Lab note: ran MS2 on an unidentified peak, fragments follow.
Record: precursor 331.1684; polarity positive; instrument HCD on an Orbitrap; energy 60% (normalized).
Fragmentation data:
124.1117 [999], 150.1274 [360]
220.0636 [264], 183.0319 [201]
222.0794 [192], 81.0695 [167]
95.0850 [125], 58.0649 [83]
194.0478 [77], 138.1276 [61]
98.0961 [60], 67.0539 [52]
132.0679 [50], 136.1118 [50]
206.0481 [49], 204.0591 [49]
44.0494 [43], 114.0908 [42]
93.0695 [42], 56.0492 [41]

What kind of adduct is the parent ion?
[M+H]+
Based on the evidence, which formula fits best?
C18H23ClN4
What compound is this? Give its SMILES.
Cc1nc(N2CC(N3CC4CCCC4C3)C2)c(C#N)c(C)c1Cl
